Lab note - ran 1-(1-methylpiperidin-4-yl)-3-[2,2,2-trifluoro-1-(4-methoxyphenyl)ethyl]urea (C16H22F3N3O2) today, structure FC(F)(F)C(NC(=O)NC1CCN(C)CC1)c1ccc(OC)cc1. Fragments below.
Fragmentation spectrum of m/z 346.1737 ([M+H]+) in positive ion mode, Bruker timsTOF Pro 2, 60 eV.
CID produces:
# Abundant (>30%)
70.065	98.097	139.056	189.053
# Less abundant (5-30%)
96.081
# Low abundance (<5%)
69.070	82.065	83.073	91.055	96.038	109.044	141.105
CCS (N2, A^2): 181.4
